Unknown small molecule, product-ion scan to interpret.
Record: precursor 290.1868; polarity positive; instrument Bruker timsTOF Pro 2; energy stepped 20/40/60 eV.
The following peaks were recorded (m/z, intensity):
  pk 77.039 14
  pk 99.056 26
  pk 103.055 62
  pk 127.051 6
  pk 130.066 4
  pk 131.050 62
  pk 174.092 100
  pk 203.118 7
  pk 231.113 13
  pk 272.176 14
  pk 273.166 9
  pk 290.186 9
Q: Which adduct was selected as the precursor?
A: [M+H]+
Q: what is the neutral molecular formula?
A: C16H23N3O2
Q: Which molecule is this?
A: 2-(5-oxo-7-phenyl-1,4-diazepan-1-yl)-N-propylacetamide
Q: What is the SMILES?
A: CCCNC(=O)CN1CCNC(=O)CC1c1ccccc1
